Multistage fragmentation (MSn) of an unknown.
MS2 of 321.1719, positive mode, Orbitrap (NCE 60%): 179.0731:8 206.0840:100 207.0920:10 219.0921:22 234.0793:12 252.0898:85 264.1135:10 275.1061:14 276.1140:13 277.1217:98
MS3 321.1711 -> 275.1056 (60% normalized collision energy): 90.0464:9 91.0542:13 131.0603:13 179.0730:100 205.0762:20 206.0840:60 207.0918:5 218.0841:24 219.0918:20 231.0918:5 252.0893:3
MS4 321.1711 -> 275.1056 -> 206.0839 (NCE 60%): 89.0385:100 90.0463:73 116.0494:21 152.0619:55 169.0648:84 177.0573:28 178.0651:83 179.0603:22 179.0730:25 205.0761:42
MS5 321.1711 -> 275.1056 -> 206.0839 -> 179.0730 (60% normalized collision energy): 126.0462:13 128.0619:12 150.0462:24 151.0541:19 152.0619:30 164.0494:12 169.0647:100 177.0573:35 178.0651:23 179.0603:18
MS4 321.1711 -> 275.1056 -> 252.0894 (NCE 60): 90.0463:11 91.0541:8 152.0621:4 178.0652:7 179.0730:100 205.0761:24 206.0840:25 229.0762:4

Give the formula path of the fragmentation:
C19H21N4O+ -(C2H8N)-> C17H13N3O+ -(C3H3NO)-> C14H10N2+ -(CHN)-> C13H9N+
{"adduct": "[M+H]+", "formula": "C19H20N4O", "class": "Phenylbenzimidazoles", "smiles": "CN(C)Cc1ccc(-c2nc3cccc4c3n2CCNC4=O)cc1"}
